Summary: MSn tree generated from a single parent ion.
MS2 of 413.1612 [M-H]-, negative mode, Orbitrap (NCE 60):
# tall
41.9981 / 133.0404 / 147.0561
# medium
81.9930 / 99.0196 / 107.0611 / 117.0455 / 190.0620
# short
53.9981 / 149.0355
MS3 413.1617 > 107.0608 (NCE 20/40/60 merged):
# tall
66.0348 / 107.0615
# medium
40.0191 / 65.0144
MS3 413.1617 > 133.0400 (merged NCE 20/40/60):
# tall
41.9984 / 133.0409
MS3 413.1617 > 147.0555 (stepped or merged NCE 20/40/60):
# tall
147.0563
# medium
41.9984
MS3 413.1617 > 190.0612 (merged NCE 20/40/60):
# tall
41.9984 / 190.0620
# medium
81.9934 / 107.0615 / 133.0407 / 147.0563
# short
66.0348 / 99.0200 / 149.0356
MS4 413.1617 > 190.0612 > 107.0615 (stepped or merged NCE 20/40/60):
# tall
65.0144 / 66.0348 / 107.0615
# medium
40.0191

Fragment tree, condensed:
C24H21N4O3- -(C18H14N2O3)-> C6H7N2-
C24H21N4O3- -(C17H16N2O2)-> C7H5N2O-
C24H21N4O3- -(C16H14N2O2)-> C8H7N2O-
C24H21N4O3- -(C15H13NO)-> C9H8N3O2- -(C3HNO2)-> C6H7N2-
Determine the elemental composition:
C24H22N4O3
Structural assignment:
c1c(CNC(=O)Nc2cccc(N3C(=O)CNC3=O)c2)cccc1-c1ccc(C)cc1
